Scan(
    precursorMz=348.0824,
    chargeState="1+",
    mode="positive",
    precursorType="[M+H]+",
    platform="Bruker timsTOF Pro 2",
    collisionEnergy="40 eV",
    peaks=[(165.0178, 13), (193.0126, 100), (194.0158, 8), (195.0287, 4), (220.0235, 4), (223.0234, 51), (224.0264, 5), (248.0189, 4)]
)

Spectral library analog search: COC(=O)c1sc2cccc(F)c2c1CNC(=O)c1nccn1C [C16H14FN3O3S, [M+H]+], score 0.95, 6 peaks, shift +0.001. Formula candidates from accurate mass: C11H18ClN7S2 (-0.7 ppm), C14H19FNO4PS (-1.5 ppm), C16H14FN3O3S (+3.3 ppm); 100 CHNOPSFCl formulas within 10 ppm. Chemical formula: C16H14FN3O3S. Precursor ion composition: C16H15FN3O3S+. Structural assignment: c1(C(=O)OC)sc2cccc(F)c2c1CNC(=O)Cn1cccn1.
